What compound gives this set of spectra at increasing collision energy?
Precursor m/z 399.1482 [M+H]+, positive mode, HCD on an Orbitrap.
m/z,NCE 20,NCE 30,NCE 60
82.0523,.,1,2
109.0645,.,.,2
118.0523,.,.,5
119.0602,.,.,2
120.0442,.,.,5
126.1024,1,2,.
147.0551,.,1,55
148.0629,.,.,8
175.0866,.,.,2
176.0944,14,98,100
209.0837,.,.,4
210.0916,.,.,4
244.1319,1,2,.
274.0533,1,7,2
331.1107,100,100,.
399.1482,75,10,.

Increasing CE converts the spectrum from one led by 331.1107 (C17H19N2O3S+) to one led by 176.0944 (C10H12N2O+).
formula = C20H22N4O3S
smiles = Cc1ccc(S(=O)(=O)Nc2ccccc2C(=O)NCCCn2ccnc2)cc1
